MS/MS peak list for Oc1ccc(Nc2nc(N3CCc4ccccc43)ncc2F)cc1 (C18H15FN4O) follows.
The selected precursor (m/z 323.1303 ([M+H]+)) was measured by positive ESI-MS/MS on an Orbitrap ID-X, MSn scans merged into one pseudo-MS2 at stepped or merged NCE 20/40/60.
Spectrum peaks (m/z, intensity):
S >30%: 323.129
M 5-30%: 146.060,128.049,179.062,308.107,75.023,307.099,118.065
W <5%: 145.076,65.038,129.045,321.115
